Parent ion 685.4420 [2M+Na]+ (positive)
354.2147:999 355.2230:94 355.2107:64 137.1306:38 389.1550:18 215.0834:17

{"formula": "C19H29N3O2", "fragments": "354.2147 C19H29N3NaO2+", "smiles": "CCNC(=O)c1cccc(NC(=O)CN(C)C2CCC(C)CC2)c1", "instrument": "Bruker timsTOF Pro 2", "collision_energy": "60 eV", "ccs": "280.5"}
